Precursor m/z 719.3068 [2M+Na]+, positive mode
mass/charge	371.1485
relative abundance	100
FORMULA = C20H20N4O2
INSTRUMENT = Bruker timsTOF Pro 2
COLLISION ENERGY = 20 eV
CCS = 265.8
